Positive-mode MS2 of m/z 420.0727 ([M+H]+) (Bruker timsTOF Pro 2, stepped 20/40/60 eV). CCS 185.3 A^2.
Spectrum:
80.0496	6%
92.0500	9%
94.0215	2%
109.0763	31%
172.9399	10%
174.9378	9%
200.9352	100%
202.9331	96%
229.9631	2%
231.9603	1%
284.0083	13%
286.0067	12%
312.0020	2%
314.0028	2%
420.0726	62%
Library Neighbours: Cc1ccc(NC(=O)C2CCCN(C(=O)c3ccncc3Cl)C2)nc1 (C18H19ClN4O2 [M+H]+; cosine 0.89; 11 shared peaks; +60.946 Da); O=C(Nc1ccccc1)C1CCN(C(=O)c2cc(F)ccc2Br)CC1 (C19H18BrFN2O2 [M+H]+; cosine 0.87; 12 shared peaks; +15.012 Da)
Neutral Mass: 419.0645
Formula: C19H19BrFN3O2
Groups: amide; benzene ring; pyridine; piperidine; aryl fluoride; aryl bromide
Smiles: O=C(NCc1cccnc1)C1CCN(C(=O)c2ccc(Br)cc2F)CC1
